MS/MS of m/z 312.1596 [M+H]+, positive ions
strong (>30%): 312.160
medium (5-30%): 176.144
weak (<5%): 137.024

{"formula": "C19H21NO3", "precursor_ion": "C19H22NO3+", "fragments": "176.144 C12H18N+, 137.024 C7H5O3+", "rdbe": "10", "smiles": "O=C(c1ccc(O)cc1O)N1CCCCC1Cc1ccccc1", "instrument": "Orbitrap ID-X", "collision_energy": "15% (normalized)"}
